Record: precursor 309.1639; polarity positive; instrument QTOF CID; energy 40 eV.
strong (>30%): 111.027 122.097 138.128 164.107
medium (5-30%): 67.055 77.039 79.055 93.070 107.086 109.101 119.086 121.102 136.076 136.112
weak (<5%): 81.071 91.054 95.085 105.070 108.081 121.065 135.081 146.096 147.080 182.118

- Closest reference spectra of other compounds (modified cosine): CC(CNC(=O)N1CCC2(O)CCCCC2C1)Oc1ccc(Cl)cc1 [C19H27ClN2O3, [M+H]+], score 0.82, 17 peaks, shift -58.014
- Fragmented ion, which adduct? [M+H]+
- Monoisotopic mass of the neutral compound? 308.1558
- Deduce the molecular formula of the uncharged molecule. C16H24N2O2S
- Which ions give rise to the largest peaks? 164.107 C10H14NO+, 138.128 C9H16N+, 122.097 C8H12N+, 121.102 C9H13+, 119.086 C9H11+, 111.027 C6H7S+, 109.101 C8H13+, 93.070 C7H9+
- What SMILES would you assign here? Cc1cscc1CNC(=O)N1CCC2(O)CCCCC2C1
